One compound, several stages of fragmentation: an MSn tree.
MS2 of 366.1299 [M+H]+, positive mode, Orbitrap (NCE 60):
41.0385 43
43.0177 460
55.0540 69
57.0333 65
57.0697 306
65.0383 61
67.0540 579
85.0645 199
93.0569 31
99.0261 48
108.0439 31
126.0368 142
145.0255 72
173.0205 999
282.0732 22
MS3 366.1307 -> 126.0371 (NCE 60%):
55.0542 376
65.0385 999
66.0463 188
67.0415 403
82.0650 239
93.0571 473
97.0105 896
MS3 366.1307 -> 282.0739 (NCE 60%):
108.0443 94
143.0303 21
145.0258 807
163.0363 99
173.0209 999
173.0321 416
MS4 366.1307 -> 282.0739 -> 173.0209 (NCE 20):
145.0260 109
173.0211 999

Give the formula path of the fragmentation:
C19H19F3NO3+ -(C5H8O)-> C14H11F3NO2+ -(C6H7NO)-> C8H4F3O+
1. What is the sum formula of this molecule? C19H18F3NO3
2. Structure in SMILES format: O=C(Nc1ccc(OCC2CCCO2)cc1)c1cccc(C(F)(F)F)c1
